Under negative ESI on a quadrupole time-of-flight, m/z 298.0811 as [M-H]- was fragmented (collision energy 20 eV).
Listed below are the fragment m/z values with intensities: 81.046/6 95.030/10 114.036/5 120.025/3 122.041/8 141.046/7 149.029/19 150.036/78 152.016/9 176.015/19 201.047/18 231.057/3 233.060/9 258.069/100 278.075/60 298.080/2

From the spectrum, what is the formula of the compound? C13H12F3N3O2
Propose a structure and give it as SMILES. c1(NC(=O)c2cnn(C)c2)ccc(F)cc1OCC(F)F
